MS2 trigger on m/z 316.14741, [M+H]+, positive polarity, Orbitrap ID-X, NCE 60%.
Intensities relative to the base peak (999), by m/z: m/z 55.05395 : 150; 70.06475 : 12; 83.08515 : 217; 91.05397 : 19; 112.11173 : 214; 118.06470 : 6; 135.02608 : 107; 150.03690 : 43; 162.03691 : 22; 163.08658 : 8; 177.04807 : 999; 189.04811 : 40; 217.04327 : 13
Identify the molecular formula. C17H21N3OS. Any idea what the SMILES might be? O=C(CNC1CCCCC1)Nc1nc(-c2ccccc2)cs1. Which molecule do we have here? 2-(cyclohexylamino)-N-(4-phenyl-1,3-thiazol-2-yl)acetamide.
